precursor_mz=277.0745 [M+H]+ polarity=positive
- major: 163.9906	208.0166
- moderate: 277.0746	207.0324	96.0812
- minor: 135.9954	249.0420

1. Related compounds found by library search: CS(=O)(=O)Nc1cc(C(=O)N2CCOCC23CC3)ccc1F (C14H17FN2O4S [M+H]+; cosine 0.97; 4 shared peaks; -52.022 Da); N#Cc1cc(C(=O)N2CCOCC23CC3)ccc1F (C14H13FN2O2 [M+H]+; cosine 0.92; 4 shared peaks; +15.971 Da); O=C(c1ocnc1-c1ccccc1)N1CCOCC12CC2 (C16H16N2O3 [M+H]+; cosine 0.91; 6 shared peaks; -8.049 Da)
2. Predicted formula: C14H13ClN2O2
3. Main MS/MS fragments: 208.0166 C10H7ClNO2+; 207.0324 C10H8ClN2O+; 163.9906 C8H3ClNO+; 96.0812 C6H10N+
4. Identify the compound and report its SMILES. C(=O)(c1cc(C#N)ccc1Cl)N1CCOCC12CC2
5. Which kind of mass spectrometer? Bruker timsTOF Pro 2
6. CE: 20 eV
7. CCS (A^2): 161.3
